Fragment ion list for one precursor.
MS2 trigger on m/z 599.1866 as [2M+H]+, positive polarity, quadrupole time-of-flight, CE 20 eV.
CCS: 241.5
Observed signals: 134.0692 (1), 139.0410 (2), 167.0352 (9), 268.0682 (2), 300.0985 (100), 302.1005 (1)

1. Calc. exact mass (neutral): 299.0906
2. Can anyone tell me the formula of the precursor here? C30H27N6O8+
3. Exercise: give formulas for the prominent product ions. 300.0985 C15H14N3O4+
4. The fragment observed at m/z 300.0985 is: C15H14N3O4+
5. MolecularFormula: C15H13N3O4
6. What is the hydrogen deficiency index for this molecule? 11
7. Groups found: ester; amide; methoxy; benzene ring; furan; pyrazole
8. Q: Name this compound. methyl 2-{3-[(1H-indazol-5-yl)carbamoyl]furan-2-yl}acetate
9. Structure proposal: c1coc(CC(=O)OC)c1C(=O)Nc1ccc2[nH]ncc2c1
